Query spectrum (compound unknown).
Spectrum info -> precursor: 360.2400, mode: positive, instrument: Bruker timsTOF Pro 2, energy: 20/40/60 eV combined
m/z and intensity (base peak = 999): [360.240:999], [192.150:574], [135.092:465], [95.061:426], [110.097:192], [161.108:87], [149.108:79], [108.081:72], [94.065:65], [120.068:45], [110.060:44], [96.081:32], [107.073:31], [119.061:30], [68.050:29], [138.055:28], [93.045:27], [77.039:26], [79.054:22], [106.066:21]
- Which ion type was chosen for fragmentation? [M+H]+
- Provide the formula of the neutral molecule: C19H29N5O2
- Give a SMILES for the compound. Cc1noc(C)c1CC(=O)N(C)CC1CCCN(C)C1c1cnn(C)c1
